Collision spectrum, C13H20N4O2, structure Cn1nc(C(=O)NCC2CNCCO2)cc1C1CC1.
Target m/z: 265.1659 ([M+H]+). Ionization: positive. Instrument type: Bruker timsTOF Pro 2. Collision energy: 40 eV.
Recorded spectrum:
149.0717	100
80.0506	14
100.0763	11
94.0653	4
82.0660	3
81.0457	2
123.0928	2
CCS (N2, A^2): 170.8
